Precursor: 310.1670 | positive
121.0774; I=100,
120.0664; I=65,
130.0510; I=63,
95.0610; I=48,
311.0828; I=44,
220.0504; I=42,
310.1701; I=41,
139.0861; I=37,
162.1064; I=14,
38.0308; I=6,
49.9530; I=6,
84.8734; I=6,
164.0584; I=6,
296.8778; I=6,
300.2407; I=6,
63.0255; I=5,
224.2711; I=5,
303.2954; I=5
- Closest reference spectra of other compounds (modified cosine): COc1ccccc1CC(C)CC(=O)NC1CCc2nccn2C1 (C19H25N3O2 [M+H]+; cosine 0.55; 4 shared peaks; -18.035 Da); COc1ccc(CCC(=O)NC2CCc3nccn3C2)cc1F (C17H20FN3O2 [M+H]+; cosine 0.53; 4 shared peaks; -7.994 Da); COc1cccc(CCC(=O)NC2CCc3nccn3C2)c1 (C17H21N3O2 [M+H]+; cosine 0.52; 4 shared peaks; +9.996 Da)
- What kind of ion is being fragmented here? [M+H]+
- Exact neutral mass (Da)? 309.1590
- Candidate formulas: C17H19N5O (+2.5 ppm), C15H24N3O2P (-2.9 ppm), C11H21F2N5O3 (-4.9 ppm), C14H23N5OS (-8.4 ppm), C15H29Cl2NO (-9.4 ppm); 21 CHNOPSFCl formulas within 10 ppm
- Elemental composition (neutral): C17H19N5O
- Structure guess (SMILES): Cc1cnn(CC2CN(c3ccnc4ccncc34)CCO2)c1
- Instrument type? Bruker timsTOF Pro 2
- Which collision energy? stepped 20/40/60 eV
- Collision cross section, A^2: 172.4
